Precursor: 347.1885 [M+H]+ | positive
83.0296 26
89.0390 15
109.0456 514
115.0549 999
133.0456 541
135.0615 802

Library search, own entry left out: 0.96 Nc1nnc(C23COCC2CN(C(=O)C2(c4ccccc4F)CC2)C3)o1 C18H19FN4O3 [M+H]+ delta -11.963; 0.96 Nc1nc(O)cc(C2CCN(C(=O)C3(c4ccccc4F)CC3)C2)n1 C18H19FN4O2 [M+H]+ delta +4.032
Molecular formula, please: C18H23FN4O2
What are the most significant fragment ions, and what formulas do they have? 135.0615 C9H8F+; 133.0456 C9H6F+; 109.0456 C7H6F+
Are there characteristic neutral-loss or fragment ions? 109.0456 = fluorobenzyl
Best-matching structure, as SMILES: CCn1c(C2CC(OC)CN2CC=Cc2ccc(F)cc2)n[nH]c1=O
MS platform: Bruker timsTOF Pro 2
CE: 60 eV
CCS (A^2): 185.8
